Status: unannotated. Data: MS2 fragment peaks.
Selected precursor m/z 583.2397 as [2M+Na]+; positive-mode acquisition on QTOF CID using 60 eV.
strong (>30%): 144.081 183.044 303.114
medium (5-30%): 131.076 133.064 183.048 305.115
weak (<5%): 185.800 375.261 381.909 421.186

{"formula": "C14H20N2O2S", "smiles": "c1cccc2[nH]cc(CCNS(=O)(=O)CCCC)c12"}
